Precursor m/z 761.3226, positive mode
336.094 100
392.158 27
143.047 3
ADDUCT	[2M+Na]+
FORMULA	C18H22F3N3O2
PRECURSOR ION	C36H44F6N6NaO4+
NAME	N-{[2-(tert-butoxy)-4-methylphenyl]methyl}-1-(2,2,2-trifluoroethyl)-1H-pyrazole-4-carboxamide
SMILES	Cc1ccc(CNC(=O)c2cnn(CC(F)(F)F)c2)c(OC(C)(C)C)c1
INSTRUMENT	Bruker timsTOF Pro 2
COLLISION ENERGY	60 eV
CCS	259.1
